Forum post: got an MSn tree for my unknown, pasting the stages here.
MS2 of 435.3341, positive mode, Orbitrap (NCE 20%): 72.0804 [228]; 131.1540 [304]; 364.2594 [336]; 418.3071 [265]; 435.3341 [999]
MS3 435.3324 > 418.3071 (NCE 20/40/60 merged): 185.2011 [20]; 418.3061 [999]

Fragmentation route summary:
C24H43N4O3+ -(H3N)-> C24H40N3O3+
By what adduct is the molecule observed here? [M+H]+
What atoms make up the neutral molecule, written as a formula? C24H42N4O3
Based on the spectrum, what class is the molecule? Carboxylic acids and derivatives / Amino acids, peptides, and analogues
Compound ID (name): Philanthotoxin-74
Give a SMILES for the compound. CCCC(=O)NC(Cc1ccc(O)cc1)C(=O)NCCCCCCCNCCCCN
